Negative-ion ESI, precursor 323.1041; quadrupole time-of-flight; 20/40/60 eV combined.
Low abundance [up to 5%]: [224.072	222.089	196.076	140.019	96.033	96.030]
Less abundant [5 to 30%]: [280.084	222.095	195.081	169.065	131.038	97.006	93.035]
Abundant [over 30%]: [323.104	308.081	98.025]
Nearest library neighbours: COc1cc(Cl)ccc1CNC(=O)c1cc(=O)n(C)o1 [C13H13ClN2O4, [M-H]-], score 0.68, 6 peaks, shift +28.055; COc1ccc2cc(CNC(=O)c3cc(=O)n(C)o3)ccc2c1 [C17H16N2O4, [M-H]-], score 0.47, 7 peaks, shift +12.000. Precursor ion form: [M-H]-. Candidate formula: C18H16N2O4. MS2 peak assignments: 308.081 C17H12N2O4-, 280.084 C16H12N2O3-, 169.065 C12H9O-, 98.025 C4H4NO2-, 93.035 C6H5O-. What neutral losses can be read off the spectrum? CH3 (a methyl radical) to 308.081. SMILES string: Cn1oc(C(=O)NCc2ccc(Oc3ccccc3)cc2)cc1=O.
